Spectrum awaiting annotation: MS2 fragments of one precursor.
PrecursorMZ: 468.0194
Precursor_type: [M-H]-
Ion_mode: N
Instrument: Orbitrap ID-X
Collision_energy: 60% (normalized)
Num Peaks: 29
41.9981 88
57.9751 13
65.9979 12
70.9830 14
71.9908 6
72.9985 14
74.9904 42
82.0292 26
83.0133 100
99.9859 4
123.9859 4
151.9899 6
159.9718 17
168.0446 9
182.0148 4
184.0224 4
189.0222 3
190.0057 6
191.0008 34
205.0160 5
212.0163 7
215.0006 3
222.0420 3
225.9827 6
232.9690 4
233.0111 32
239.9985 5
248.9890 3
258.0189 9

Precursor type [M-H]-; M(neutral) = 468.0194 + 1.0073 = 469.0267 Da.
Accurate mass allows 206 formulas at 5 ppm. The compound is C19H17Cl2N3O5S (+0.2 ppm, 12 rings plus double bonds).
Proposed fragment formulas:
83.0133 C4H3O2-, loss of C15H13Cl2N3O3S
82.0292 C4H4NO-, loss of C15H12Cl2N2O4S
72.9985 C2H3NS-, loss of C17H13Cl2N2O5
70.9830 C2HNS-, loss of C17H15Cl2N2O5
41.9981 CNO-, loss of C18H16Cl2N2O4S; cyanate
Possible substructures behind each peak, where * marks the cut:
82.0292 *c1noc(C)c1*
Is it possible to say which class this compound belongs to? Carboxylic acids and derivatives / Amino acids, peptides, and analogues
The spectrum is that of dicloxacillin, C19H17Cl2N3O5S, SMILES CC1(C)SC2C(NC(=O)c3c(-c4c(Cl)cccc4Cl)noc3C)C(=O)N2C1C(=O)O.
